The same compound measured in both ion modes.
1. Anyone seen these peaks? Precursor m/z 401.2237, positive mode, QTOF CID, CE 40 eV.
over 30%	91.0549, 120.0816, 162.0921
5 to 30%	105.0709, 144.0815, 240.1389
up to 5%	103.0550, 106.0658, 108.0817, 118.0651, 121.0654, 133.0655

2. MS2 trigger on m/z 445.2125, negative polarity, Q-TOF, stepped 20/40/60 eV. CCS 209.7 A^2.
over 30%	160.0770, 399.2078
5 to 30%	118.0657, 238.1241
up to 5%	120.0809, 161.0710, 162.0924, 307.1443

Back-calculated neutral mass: 400.2164 from 401.2237 as [M+H]+, 400.2143 from 445.2125 as [M+HCOO]-.
1. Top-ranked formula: C26H28N2O2
2. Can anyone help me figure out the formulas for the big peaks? from the [M+H]+ precursor, 240.1389 C16H18NO+; 162.0921 C10H12NO+; 120.0816 C8H10N+; 105.0709 C8H9+; 91.0549 C7H7+
3. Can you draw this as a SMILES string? CC(=O)Nc1cccc(C(C)N(Cc2ccccc2)C(=O)CCc2ccccc2)c1
